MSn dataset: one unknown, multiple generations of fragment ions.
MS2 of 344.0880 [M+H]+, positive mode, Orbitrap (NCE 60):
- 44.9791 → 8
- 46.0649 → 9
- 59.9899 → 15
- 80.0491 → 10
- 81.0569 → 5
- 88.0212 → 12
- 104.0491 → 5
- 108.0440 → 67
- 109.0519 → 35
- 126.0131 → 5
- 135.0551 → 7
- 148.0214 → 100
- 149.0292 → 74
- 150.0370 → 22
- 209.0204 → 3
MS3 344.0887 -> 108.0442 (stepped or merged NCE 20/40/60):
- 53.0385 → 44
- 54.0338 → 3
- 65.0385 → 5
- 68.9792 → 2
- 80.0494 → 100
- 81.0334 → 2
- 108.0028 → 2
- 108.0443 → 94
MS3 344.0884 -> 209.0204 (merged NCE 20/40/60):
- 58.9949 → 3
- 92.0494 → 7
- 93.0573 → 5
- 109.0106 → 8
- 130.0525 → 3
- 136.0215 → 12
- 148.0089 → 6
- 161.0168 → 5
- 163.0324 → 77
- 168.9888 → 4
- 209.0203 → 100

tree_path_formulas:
C17H18N3OS2+ -(C11H12N2S2)-> C6H6NO+
What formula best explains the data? C17H17N3OS2. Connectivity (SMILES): N(CC)C(=S)Nc1ccc(OCc2nc3ccccc3s2)cc1.
